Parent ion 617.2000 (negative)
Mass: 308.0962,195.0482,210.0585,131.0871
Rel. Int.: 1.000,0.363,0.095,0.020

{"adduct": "[2M-H]-", "formula": "C15H19NO4S", "precursor_ion": "C30H37N2O8S2-", "groups": "carboxylic acid; sulfonamide; benzene ring", "name": "2-(5,6,7,8-tetrahydronaphthalene-2-sulfonamido)pent-4-enoic acid", "smiles": "C=CCC(NS(=O)(=O)c1ccc2c(c1)CCCC2)C(=O)O", "instrument": "Bruker timsTOF Pro 2", "collision_energy": "stepped 20/40/60 eV", "ccs": "231.6"}
